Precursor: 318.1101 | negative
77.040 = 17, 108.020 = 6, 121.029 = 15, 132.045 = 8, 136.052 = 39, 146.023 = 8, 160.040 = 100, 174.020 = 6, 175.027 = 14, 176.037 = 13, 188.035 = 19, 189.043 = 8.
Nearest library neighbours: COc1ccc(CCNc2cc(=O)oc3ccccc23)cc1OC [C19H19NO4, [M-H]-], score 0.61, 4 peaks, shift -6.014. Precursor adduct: [M-H]-. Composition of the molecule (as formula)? C15H17N3O5. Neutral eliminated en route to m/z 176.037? C6H10N2O2. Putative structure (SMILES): COc1cc(C(=O)Nc2cnn(CC(=O)O)c2)cc(OC)c1C. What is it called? 2-[4-(3,5-dimethoxy-4-methylbenzamido)-1H-pyrazol-1-yl]acetic acid. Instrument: Bruker timsTOF Pro 2. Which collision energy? 60 eV. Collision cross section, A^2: 177.3.
